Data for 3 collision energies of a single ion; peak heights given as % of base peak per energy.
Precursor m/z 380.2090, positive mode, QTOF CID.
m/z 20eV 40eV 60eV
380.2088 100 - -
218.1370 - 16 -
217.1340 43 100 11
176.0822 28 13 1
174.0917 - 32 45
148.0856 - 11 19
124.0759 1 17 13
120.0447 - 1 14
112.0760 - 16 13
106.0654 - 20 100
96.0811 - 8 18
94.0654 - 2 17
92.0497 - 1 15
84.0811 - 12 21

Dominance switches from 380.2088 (C21H26N5O2+) to 106.0654 (C7H8N+) across the collision energy range.
Q: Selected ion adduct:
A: [M+H]+
Q: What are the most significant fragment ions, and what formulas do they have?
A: 176.0822 C9H10N3O+, 174.0917 C11H12NO+, 148.0856 C8H10N3+, 124.0759 C7H10NO+, 120.0447 C7H6NO+, 112.0760 C6H10NO+, 106.0654 C7H8N+, 96.0811 C6H10N+
Q: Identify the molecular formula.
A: C21H25N5O2
Q: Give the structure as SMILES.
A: Cc1c(-c2cc(CN3CCCC(C(=O)Nc4ccccc4)C3)on2)cnn1C
